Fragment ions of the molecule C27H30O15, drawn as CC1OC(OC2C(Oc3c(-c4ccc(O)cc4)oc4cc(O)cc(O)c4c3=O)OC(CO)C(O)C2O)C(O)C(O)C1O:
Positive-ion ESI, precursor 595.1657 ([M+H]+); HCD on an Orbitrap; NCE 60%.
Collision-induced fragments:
abundant [above 30% of base peak]: m/z 287.0551
less abundant [5-30%]: m/z 71.0487 85.0279
low abundance [below 5%]: m/z 57.0332 69.0330 97.0279 153.0178
